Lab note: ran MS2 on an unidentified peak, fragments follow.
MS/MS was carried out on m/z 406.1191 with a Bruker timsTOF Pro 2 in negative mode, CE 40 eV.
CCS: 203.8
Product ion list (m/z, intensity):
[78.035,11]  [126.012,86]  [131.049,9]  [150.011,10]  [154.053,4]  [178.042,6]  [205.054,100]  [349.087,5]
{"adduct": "[M-H]-", "formula": "C20H18ClN7O", "groups": "amide; benzene ring; pyrazole; aryl chloride", "smiles": "c1(CC)c(C(=O)Nc2cccc(-c3nnnn3C)c2)cnn1-c1cccc(Cl)c1"}
